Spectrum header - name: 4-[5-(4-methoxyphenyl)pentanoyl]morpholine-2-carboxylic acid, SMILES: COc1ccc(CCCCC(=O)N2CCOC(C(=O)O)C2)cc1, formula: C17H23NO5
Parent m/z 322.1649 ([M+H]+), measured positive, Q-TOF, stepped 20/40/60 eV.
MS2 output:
77.038 5 C6H5+
86.060 52 C4H8NO+
91.054 31 C7H7+
104.064 13 C8H8+
115.055 6 C9H7+
119.088 7 C9H11+
121.066 29 C8H9O+
132.066 88 C5H10NO3+
147.081 100 C10H11O+
163.109 7
191.107 46 C12H15O2+
214.109 8 C10H16NO4+
322.168 33 C17H24NO5+
Collision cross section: 170.8
